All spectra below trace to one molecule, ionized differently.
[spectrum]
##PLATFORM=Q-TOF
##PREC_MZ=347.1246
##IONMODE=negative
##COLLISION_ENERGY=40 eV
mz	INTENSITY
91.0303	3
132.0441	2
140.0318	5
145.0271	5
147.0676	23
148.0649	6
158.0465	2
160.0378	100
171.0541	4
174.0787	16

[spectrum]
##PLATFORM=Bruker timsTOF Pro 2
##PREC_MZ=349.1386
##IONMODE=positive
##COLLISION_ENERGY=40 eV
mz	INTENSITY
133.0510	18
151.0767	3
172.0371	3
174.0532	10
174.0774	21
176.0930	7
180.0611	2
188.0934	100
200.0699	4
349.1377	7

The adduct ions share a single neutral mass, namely 348.1319 from 347.1246 as [M-H]-; 348.1313 from 349.1386 as [M+H]+.
- Write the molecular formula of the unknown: C16H15F3N6
- Fragment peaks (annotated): from the [M+H]+ precursor, 188.0934 C9H10N5+; 176.0930 C8H10N5+; 174.0774 C8H8N5+; 174.0532 C8H7F3N+; 133.0510 C6H5N4+
- Inferred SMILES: Cn1ncc2c(NC3CN(c4ccc(C(F)(F)F)cc4)C3)ncnc21
- Proper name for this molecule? N-{1-methyl-1H-pyrazolo[3,4-d]pyrimidin-4-yl}-1-[4-(trifluoromethyl)phenyl]azetidin-3-amine
